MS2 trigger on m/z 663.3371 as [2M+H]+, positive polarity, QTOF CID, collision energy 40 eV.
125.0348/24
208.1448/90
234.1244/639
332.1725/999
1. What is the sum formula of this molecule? C16H21N5O3
2. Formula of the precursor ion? C32H43N10O6+
3. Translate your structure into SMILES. CCc1nnc(C23CCCC2CN(C(=O)c2c[nH]c(=O)n2C)C3)o1
